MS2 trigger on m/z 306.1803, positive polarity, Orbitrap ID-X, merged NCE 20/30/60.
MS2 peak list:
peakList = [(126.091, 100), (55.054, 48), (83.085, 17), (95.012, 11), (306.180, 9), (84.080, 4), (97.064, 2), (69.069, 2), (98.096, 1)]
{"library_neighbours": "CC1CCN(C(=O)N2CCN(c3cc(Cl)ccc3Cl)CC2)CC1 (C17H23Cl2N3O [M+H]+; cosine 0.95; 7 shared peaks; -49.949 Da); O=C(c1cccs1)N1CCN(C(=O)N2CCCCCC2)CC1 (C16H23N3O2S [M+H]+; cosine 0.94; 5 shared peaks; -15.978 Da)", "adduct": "[M+H]+", "formula": "C16H23N3O3", "diagnostic_ions": "84.080 = tetrahydropyridinium (piperidine type)", "smiles": "CC1CCN(C(=O)N2CCN(C(=O)c3ccco3)CC2)CC1"}
